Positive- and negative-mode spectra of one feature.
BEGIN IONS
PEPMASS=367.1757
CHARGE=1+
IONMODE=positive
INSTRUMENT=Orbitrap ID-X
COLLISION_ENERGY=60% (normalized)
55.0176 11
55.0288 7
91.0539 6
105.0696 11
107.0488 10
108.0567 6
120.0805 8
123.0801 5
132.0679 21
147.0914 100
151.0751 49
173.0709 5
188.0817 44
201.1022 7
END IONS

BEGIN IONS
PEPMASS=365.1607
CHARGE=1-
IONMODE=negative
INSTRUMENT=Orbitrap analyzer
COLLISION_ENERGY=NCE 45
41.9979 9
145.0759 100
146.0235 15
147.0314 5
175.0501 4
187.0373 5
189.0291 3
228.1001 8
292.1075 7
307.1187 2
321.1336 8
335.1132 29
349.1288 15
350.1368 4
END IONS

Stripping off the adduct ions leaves 366.1684 from 367.1757 as [M+H]+, 366.1680 from 365.1607 as [M-H]-.
1. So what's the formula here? C20H22N4O3
2. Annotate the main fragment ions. from the [M-H]- precursor, 349.1288 C19H17N4O3-, 335.1132 C18H15N4O3-, 321.1336 C18H17N4O2-, 228.1001 C12H12N4O-, 41.9979 CNO-
3. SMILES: COc1ccc(Cc2n[nH]c(Nc3cc(C)cc(C)c3)nc2=O)cc1OC
